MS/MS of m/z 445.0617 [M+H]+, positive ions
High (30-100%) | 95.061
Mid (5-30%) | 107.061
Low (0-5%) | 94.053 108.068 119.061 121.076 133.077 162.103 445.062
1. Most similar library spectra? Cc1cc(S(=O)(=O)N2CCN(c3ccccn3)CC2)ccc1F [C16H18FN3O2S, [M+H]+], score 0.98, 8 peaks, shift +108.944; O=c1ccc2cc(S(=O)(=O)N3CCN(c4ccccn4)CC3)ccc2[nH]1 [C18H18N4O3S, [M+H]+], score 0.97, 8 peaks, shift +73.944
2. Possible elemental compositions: C15H16ClF3N2O8 (-0.7 ppm), C11H21Cl2F3N6OS2 (-0.7 ppm), C17H15F3N4O3S2 (+1.5 ppm); 201 CHNOPSFCl formulas within 5 ppm
3. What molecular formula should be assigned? C17H15F3N4O3S2
4. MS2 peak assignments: 121.076 C7H9N2+, 119.061 C7H7N2+, 108.068 C6H8N2+, 107.061 C6H7N2+, 95.061 C5H7N2+
5. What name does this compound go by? 1-(PYRIDIN-2-YL)-4-({5-[5-(TRIFLUOROMETHYL)-1,2-OXAZOL-3-YL]THIOPHEN-2-YL}SULFONYL)PIPERAZINE
6. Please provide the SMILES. O=S(=O)(c1ccc(-c2cc(C(F)(F)F)on2)s1)N1CCN(c2ccccn2)CC1
7. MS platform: Orbitrap ID-X
8. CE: 45% (normalized)
